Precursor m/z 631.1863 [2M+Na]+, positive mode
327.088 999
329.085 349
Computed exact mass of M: 304.0979
Best-fit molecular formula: C16H17ClN2O2
Give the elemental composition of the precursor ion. C32H34Cl2N4NaO4+
Instrument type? Bruker timsTOF Pro 2
CE: 20 eV
Collision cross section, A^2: 252.6
